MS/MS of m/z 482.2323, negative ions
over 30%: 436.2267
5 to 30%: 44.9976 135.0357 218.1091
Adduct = [M+HCOO]-
Formula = C23H28FN7O
Precursor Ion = C24H29FN7O3-
Fragments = 436.2267 C23H27FN7O-
Smiles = CC(C)(C)c1ccc(NC(=O)N2CCN(Cc3nnnn3-c3ccc(F)cc3)CC2)cc1
Instrument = Orbitrap ID-X
Collision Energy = NCE 20%
